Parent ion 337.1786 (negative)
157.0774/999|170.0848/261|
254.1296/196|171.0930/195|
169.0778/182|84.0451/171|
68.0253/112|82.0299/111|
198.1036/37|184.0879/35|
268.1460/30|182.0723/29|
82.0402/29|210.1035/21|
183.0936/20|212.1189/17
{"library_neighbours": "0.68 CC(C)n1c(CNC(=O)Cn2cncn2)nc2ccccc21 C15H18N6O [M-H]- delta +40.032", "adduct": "[M-H]-", "formula": "C18H22N6O", "fragments": "254.1296 C15H16N3O-, 171.0930 C11H11N2-, 170.0848 C11H10N2-, 169.0778 C11H9N2-, 157.0774 C10H9N2-", "rdbe": "11", "groups": "alcohol; tertiary amine; benzene ring; pyrrolidine; pyrazole", "smiles": "Cc1cccc(-c2[nH]ncc2CN2CCC(O)(Cn3ccnn3)C2)c1", "name": "1-{[5-(3-methylphenyl)-1H-pyrazol-4-yl]methyl}-3-[(1H-1,2,3-triazol-1-yl)methyl]pyrrolidin-3-ol", "instrument": "Bruker timsTOF Pro 2", "collision_energy": "40 eV", "ccs": "177.9"}
